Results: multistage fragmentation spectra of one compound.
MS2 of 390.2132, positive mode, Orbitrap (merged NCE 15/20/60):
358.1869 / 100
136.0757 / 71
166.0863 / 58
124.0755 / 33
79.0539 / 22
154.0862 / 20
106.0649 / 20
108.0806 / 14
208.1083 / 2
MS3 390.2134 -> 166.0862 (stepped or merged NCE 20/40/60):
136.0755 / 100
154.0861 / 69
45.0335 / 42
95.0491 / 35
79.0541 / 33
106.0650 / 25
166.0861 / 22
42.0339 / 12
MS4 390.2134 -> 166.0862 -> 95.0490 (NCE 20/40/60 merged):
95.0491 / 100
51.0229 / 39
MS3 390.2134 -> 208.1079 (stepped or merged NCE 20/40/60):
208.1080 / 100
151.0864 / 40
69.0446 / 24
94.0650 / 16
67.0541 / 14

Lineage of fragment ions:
C19H28N5O4+ -(C10H16N4O2)-> C9H12NO2+
C19H28N5O4+ -(C9H14N2O2)-> C10H14N3O2+
adduct	[M+H]+
formula	C19H27N5O4
smiles	c1(OC)ncc(COC)cc1CNC1CCN(c2cc(=O)n(C)c(=O)n2C)C1
